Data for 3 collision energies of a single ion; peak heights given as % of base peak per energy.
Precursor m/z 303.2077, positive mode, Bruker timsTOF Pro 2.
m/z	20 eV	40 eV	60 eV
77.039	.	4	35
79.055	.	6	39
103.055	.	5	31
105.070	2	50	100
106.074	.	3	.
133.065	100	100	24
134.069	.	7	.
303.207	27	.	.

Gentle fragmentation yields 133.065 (C9H9O+) as the main ion, while stronger fragmentation makes 105.070 (C8H9+) the main ion.
Adduct: [M+H]+
Formula: C18H26N2O2
Smiles: Cc1ccc(C(=O)N2CCN(C3CCOCC3)CC2)c(C)c1
